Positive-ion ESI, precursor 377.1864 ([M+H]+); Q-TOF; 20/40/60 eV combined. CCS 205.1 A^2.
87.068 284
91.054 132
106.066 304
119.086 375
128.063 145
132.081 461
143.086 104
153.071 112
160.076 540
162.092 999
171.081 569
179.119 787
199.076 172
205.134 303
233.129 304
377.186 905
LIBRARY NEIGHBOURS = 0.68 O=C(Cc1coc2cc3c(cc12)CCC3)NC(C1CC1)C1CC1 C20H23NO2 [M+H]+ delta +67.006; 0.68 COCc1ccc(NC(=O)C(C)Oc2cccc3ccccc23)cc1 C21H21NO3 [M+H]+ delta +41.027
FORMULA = C23H24N2O3
FRAGMENTS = 233.129 C13H17N2O2+; 205.134 C12H17N2O+; 179.119 C10H15N2O+; 171.081 C12H11O+; 162.092 C10H12NO+; 160.076 C10H10NO+; 132.081 C9H10N+; 106.066 C7H8N+
GROUPS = amide, benzene ring
SMILES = CC(Oc1cccc2ccccc12)C(=O)Nc1ccc(CC(=O)N(C)C)cc1
